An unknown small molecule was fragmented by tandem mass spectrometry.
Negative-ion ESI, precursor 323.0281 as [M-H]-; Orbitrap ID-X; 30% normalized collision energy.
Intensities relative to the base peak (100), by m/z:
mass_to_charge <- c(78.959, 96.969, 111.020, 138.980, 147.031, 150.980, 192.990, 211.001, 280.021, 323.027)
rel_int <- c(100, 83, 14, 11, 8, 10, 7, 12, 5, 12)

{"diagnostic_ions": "96.969 = dihydrogen phosphate, 78.959 = metaphosphate", "formula": "C9H13N2O9P", "smiles": "O=c1ccn(C2OC(COP(=O)(O)O)C(O)C2O)c(=O)[nH]1", "name": "Uridine 5'-monophosphate"}
